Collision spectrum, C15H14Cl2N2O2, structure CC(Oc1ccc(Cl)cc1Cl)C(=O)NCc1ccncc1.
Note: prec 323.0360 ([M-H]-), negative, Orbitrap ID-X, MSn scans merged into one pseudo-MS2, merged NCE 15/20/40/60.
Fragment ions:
strong (>30%): 160.956 [C6H3Cl2O-]
medium (5-30%): 124.980 [C6H2ClO-] 89.003 [C6HO-]
weak (<5%): 251.014 323.035 [C15H13Cl2N2O2-]
